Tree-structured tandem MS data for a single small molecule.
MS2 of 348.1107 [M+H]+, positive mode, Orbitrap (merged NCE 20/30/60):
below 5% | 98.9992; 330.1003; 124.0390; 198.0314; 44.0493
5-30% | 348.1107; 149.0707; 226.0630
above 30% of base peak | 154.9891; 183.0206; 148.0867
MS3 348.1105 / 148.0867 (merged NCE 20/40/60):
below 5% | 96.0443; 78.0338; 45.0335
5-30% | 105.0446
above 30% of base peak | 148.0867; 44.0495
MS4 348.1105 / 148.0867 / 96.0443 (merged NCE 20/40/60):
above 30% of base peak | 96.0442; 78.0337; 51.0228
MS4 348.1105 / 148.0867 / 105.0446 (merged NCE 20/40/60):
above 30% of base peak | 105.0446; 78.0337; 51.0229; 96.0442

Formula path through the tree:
C17H19ClN3O3+, minus C9H9ClO3 gives C8H10N3+, minus C2H5N gives C6H5N2+
FORMULA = C17H18ClN3O3
SMILES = CCOc1ccc(C(=O)NCCNC(=O)c2ccccn2)cc1Cl
